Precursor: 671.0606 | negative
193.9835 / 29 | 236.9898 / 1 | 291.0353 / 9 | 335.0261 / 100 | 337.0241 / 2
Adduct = [2M-H]-
Formula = C15H13ClN2O3S
Smiles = O=C(O)C1CCN(C(=O)c2csc(-c3ccccc3Cl)n2)C1
Instrument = Bruker timsTOF Pro 2
Collision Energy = stepped 20/40/60 eV
Ccs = 232.1
